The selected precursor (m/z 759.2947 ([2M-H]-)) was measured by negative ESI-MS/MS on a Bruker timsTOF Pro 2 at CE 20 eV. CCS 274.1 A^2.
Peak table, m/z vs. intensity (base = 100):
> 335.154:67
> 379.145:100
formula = C17H24N4O4S
